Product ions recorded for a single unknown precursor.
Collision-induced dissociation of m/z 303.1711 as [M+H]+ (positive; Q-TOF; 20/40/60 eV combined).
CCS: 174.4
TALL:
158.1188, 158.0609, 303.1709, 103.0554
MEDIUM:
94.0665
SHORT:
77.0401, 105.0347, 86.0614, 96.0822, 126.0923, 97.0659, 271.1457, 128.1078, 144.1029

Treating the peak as [M+H]+ leaves a neutral of 303.1711 - 1.0073 = 302.1638 Da.
21 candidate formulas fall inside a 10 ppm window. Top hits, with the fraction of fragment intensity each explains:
C10H22N8OS +0.3 ppm, 80%
C17H22N2O3 +2.6 ppm, 100%
C11H23N6O2P +6.0 ppm, 80%
Top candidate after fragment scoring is C17H22N2O3 at +2.6 ppm with RDBE 8.
Major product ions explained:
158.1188 C8H16NO2+, loss of C9H7NO
158.0609 C10H8NO+, loss of C7H15NO2
94.0665 C6H8N+, loss of C11H15NO3
86.0614 C4H8NO+, loss of C13H15NO2
77.0401 C6H5+, loss of C11H18N2O3; phenyl
Each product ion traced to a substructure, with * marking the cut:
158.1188 *CN1CC(OC)CC1COC
158.0609 *Cc1ncc(-c2ccccc2)o1
77.0401 *c1ccccc1
So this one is 2-{[(2S,4R)-4-methoxy-2-(methoxymethyl)pyrrolidin-1-yl]methyl}-5-phenyl-1,3-oxazole, C17H22N2O3, with SMILES COCC1CC(OC)CN1Cc1ncc(-c2ccccc2)o1.
